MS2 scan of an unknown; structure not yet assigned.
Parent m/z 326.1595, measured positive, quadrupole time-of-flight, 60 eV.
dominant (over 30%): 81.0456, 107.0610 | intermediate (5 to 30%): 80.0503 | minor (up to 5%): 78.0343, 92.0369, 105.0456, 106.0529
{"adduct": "[M+H]+", "neutral_mass": "325.1514", "precursor_ion": "C15H19F3N5+", "fragments": "107.0610 C6H7N2+, 81.0456 C4H5N2+, 80.0503 C5H6N+, 78.0343 C5H4N+", "formula": "C15H18F3N5", "rdbe": "8", "groups": "tertiary amine, piperidine, pyrazole, trifluoromethyl", "smiles": "C=Cn1cc(CN2CCCC(n3ccc(C(F)(F)F)n3)C2)cn1"}
